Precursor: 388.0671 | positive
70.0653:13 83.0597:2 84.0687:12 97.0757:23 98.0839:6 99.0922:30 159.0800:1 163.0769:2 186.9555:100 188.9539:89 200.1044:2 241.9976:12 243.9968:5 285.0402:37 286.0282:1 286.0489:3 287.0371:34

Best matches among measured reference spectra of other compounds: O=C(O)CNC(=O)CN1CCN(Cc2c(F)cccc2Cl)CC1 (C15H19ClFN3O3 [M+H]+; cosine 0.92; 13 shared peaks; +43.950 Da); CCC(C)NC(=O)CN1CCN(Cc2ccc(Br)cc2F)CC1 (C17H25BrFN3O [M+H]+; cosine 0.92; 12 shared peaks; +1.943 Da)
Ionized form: [M+H]+
Based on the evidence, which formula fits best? C15H19BrFN3O3
Which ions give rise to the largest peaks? 285.0402 C12H15BrFN2+; 241.9976 C10H10BrFN+; 186.9555 C7H5BrF+; 99.0922 C5H11N2+; 98.0839 C5H10N2+; 97.0757 C5H9N2+; 84.0687 C4H8N2+; 70.0653 C4H8N+
What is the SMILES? O=C(O)CNC(=O)CN1CCN(Cc2ccc(Br)cc2F)CC1
Chemical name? 2-(2-{4-[(4-bromo-2-fluorophenyl)methyl]piperazin-1-yl}acetamido)acetic acid
Instrument: Bruker timsTOF Pro 2
CE: 40 eV
Collision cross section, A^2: 176.8
